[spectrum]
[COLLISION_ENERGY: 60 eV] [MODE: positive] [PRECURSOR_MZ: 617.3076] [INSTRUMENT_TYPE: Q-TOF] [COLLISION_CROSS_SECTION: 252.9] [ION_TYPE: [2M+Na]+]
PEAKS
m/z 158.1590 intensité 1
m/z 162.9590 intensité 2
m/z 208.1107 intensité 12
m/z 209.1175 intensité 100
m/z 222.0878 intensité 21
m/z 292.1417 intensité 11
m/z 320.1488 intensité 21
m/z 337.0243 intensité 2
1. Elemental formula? C16H19N5O
2. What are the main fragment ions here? 320.1488 C16H19N5NaO+, 222.0878 C13H13NNaO+, 209.1175 C13H16NNa+, 208.1107 C13H15NNa+
3. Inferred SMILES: n1cn(CC(=O)N2c3ccccc3C3(C)CCCCC23)nn1
4. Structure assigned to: 1-[(4aS,9aS)-4a-methyl-2,3,4,4a,9,9a-hexahydro-1H-carbazol-9-yl]-2-(1H-1,2,3,4-tetrazol-1-yl)ethan-1-one
